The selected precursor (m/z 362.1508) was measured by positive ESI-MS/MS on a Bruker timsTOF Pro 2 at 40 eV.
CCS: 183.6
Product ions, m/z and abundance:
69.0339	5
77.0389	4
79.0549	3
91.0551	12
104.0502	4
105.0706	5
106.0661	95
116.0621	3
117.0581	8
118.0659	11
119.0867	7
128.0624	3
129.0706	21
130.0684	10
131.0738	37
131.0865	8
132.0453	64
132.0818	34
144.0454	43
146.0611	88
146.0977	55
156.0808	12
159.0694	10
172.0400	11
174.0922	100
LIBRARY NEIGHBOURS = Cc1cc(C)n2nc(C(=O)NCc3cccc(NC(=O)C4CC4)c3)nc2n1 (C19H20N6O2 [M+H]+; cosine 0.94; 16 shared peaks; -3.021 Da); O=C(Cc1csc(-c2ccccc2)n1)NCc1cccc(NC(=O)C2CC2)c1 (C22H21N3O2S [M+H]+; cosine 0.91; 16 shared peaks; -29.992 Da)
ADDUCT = [M+H]+
FORMULA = C21H19N3O3
DIAGNOSTIC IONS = 91.0551 = benzyl/tropylium
SMILES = O=C(NCc1cccc(NC(=O)C2CC2)c1)c1cc2ccccc2c(=O)[nH]1
NAME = N-[(3-cyclopropaneamidophenyl)methyl]-1-oxo-1,2-dihydroisoquinoline-3-carboxamide
